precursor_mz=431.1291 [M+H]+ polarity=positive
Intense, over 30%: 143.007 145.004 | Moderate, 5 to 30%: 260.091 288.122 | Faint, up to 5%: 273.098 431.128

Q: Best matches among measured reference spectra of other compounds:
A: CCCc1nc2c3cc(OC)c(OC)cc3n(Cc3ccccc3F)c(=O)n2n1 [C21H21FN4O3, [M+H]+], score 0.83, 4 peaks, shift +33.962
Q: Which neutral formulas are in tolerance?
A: C20H25Cl2FN2O3 (-1.9 ppm), C15H28Cl2N4O4S (+2.3 ppm), C21H20ClFN4O3 (+2.4 ppm), C12H25ClFN8O2PS (-3.1 ppm), C17H15F5N6O2 (+9.7 ppm); 255 CHNOPSFCl formulas within 10 ppm
Q: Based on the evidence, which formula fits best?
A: C21H20ClFN4O3
Q: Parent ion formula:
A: C21H21ClFN4O3+
Q: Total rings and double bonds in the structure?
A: 13
Q: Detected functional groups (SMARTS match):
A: methoxy, benzene ring, pyrimidine, aryl fluoride, aryl chloride
Q: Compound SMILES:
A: CCCc1nc2c3cc(OC)c(OC)cc3n(Cc3ccc(F)cc3Cl)c(=O)n2n1
Q: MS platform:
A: Bruker timsTOF Pro 2
Q: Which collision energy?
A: 40 eV
Q: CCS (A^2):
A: 201.4
